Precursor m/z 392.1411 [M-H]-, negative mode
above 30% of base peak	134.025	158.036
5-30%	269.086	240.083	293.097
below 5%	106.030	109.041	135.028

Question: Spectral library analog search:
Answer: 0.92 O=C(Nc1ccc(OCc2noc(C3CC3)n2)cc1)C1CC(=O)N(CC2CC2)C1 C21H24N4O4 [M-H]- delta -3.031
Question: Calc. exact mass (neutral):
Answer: 393.1489
Question: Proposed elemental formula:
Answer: C22H20FN3O3
Question: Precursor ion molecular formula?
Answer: C22H19FN3O3-
Question: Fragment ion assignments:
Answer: 269.086 C16H12FNO2-, 158.036 C8H4N3O-, 134.025 C7H4NO2-
Question: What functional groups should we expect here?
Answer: amide, benzene ring, aryl fluoride
Question: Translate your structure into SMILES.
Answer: O=C(Nc1ccc(OCc2noc(C3CC3)n2)cc1)C1(c2ccc(F)cc2)CC1
Question: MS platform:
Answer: Bruker timsTOF Pro 2
Question: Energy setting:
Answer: 40 eV
Question: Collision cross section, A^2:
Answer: 202.1
